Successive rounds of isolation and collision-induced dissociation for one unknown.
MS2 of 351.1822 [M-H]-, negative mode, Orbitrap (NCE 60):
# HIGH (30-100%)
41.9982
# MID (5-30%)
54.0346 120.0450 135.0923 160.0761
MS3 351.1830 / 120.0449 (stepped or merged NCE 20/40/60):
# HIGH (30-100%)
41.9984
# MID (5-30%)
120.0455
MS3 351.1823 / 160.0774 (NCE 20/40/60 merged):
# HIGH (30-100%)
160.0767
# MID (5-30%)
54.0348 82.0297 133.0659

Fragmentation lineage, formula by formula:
C20H23N4O2-, minus C13H17N3O gives C7H6NO-
C20H23N4O2-, minus C10H13N3O gives C10H10NO-
formula	C20H24N4O2
smiles	C1CC1NC(=O)c1cccc(C(=O)NCc2c3c(nn2C)CCCC3)c1
